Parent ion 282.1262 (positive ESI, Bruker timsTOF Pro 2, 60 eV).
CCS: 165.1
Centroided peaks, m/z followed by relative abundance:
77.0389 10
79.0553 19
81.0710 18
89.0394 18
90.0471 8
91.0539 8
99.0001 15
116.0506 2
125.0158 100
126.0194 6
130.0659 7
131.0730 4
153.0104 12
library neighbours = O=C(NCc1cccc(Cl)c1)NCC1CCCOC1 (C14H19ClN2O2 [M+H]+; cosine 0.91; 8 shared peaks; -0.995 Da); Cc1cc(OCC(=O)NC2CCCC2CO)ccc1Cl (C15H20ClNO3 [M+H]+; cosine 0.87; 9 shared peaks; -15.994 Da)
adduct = [M+H]+
formula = C15H20ClNO2
smiles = Cc1c(Cl)cccc1C(=O)N(C)C1CCC(O)CC1
